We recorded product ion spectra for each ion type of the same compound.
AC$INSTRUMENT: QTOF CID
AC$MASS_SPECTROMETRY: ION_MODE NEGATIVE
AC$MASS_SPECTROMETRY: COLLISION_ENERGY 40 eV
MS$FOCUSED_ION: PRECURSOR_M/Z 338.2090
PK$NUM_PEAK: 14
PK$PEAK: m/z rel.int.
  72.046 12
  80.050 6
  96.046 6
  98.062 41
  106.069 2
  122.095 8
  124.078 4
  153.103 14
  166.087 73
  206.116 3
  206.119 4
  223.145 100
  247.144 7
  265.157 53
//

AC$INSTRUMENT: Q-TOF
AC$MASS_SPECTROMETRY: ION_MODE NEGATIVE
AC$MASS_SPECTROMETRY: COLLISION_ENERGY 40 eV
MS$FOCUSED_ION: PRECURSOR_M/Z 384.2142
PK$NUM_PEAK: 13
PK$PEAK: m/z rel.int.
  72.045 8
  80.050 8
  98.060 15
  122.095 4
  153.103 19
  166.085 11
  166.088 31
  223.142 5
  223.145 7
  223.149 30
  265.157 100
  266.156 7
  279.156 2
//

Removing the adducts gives 339.2163 from 338.2090 as [M-H]-; 339.2160 from 384.2142 as [M+HCOO]-.
- Empirical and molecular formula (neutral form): C17H29N3O4
- What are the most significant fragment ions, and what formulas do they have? from the [M-H]- precursor, 265.157 C14H21N2O3-; 223.145 C12H19N2O2-; 166.087 C9H12NO2-; 153.103 C8H13N2O-; 98.062 C5H8NO-
- Molecular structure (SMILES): C1CCCC(NC(C)=O)(C(=O)N2CCCC(O)(CC(=O)NC)C2)C1
